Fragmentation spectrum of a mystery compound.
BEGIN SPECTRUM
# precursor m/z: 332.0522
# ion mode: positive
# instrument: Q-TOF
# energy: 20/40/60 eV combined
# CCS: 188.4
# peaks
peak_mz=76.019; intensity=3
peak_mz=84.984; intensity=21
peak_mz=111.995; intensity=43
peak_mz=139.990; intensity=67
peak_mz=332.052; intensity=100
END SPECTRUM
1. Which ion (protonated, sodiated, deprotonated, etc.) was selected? [M+H]+
2. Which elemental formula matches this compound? C12H9ClF3N5O
3. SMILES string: O=C(c1ccncc1Cl)N1CCn2c(nnc2C(F)(F)F)C1
